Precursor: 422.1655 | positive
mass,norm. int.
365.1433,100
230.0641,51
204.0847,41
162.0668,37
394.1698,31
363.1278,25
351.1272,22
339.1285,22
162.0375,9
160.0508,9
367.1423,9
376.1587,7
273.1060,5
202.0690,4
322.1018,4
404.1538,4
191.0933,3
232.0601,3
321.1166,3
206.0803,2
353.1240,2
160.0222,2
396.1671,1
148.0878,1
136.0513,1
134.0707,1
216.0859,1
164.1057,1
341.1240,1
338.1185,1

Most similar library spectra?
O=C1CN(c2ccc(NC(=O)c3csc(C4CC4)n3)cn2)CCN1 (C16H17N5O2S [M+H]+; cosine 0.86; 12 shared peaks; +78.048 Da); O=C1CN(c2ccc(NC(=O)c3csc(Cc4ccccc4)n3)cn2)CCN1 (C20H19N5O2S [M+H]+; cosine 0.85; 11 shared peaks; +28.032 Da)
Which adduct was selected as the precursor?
[M+H]+
Q: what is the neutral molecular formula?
C22H23N5O2S
Which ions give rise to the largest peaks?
365.1433 C20H21N4OS+; 230.0641 C13H12NOS+; 204.0847 C12H14NS+
Detected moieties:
amide; lactam; benzene ring; pyridine; piperazine; thiazole
In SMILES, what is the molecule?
CC(C)c1ccc(-c2nc(C(=O)Nc3ccc(N4CCNC(=O)C4)nc3)cs2)cc1
Instrument:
Bruker timsTOF Pro 2
Energy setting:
40 eV
CCS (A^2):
221.2
